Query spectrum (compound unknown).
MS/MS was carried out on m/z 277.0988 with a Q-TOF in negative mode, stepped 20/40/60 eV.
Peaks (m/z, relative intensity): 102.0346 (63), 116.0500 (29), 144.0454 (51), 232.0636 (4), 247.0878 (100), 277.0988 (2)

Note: [M-H]- assumed; M = 277.0988 + 1.0073 = 278.1061 Da.
With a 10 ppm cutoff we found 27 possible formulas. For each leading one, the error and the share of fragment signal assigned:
C17H14N2O2 +2.0 ppm, 100%
C14H15FN2O3 -2.1 ppm, 100%
C7H12F2N8O2 +3.4 ppm, 100%
C10H11FN8O +7.5 ppm, 100%
Fragment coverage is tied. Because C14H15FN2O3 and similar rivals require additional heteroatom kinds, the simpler C17H14N2O2 is chosen (+2.0 ppm; RDBE 12).
Fragment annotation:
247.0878 C16H11N2O-, loss of formaldehyde (CH2O)
232.0636 C15H8N2O-, loss of C2H5O
144.0454 C9H6NO-, loss of C8H7NO
116.0500 C8H6N-, loss of C9H7NO2
102.0346 C7H4N-, loss of C10H9NO2
Which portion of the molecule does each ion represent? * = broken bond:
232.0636 *C(*)(NC(=O)c1ccc(C#N)cc1)c1ccccc1
102.0346 *c1ccc(C#N)cc1
This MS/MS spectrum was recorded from N#Cc1ccc(C(=O)NC2(c3ccccc3)COC2)cc1, which has the formula C17H14N2O2.
